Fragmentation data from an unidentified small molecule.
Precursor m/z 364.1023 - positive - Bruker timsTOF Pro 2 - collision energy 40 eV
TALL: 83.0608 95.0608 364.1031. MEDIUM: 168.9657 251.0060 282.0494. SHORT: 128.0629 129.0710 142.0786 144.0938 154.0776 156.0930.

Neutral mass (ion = [M+H]+): 364.1023 - 1.0073 = 363.0950 Da.
Allowing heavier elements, C17H22BrN3O fits at +1.1 ppm (RDBE 8).
Fragment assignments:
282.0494 C13H17BrNO+, loss of C4H6N2
251.0060 C12H12BrO+, loss of C5H11N3
168.9657 C7H6Br+, loss of C10H17N3O
95.0608 C5H7N2+, loss of C12H16BrNO
83.0608 C4H7N2+, loss of C13H16BrNO
Substructures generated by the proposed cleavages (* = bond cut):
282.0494 *CNCC1(c2cccc(Br)c2)CCOCC1
251.0060 *CC1(c2cccc(Br)c2)CCOCC1
95.0608 *Cc1cncn1C
83.0608 *c1cncn1C
Confirmed: Cn1cncc1CNCC1(c2cccc(Br)c2)CCOCC1 (C17H22BrN3O).
